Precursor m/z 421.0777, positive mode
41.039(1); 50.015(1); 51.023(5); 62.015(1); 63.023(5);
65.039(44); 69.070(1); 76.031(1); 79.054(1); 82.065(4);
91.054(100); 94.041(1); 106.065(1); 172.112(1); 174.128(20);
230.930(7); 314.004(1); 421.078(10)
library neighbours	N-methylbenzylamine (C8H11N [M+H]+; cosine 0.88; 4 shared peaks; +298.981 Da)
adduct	[M+H]+
formula	C19H21IN2O
fragments	230.930 C7H4IO+; 174.128 C12H16N+; 91.054 C7H7+; 82.065 C5H8N+; 65.039 C5H5+; 63.023 C5H3+; 51.023 C4H3+
name	4-IBP
smiles	O=C(NC1CCN(Cc2ccccc2)CC1)c1ccc(I)cc1
instrument	Orbitrap ID-X, MSn scans merged into one pseudo-MS2
collision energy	NCE 20/40/45/60 merged
